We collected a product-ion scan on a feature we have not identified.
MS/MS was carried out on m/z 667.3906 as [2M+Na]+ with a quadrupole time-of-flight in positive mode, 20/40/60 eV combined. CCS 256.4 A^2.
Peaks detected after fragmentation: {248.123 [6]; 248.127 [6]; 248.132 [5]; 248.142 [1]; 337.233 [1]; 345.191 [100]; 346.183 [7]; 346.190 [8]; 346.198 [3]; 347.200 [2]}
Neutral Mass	322.2005
Precursor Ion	C32H52N8NaO6+
Formula	C16H26N4O3
Rdbe	6
Groups	amide, alcohol, piperidine
Smiles	CCOC1CC(C(=O)N2CCCC(O)(Cc3nncn3C)C2)C1
